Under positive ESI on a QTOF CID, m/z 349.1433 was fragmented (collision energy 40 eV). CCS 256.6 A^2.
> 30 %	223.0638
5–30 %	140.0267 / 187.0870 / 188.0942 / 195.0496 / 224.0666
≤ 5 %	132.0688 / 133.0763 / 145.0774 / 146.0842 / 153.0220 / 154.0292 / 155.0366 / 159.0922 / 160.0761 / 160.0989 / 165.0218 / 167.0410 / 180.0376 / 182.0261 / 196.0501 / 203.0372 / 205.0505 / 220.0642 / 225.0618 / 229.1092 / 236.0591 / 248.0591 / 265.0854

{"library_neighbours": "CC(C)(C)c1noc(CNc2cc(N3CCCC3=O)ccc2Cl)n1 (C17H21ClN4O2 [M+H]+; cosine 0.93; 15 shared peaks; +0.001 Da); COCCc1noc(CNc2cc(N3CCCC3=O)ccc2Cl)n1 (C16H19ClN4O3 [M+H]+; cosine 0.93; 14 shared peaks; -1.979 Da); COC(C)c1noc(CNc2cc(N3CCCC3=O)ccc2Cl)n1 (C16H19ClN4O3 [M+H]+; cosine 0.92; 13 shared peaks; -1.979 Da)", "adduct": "[M+H]+", "formula": "C17H21ClN4O2", "fragments": "223.0638 C11H12ClN2O+; 187.0870 C11H11N2O+; 140.0267 C7H7ClN+", "groups": "lactam; aniline nitrogen; benzene ring; aryl chloride", "smiles": "CCCCc1nc(CNc2cc(N3CCCC3=O)ccc2Cl)no1"}
